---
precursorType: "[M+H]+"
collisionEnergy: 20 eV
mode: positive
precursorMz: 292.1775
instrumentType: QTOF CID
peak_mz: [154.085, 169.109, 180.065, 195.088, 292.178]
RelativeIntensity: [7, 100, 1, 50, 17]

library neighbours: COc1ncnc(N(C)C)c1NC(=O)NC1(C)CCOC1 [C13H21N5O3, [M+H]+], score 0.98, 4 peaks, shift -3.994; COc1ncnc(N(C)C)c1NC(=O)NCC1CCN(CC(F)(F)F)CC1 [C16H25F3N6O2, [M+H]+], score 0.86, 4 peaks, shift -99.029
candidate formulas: C11H22FN5O3 (-1.5 ppm), C14H21N5O2 (+2.4 ppm), C13H26ClN3O2 (-3.9 ppm), C9H22ClN9 (+5.3 ppm); 9 CHNOPSFCl formulas within 10 ppm
formula: C14H21N5O2
rdbe: 7
smiles: COc1ncnc(N(C)C)c1NC(=O)NC1CC=CCC1
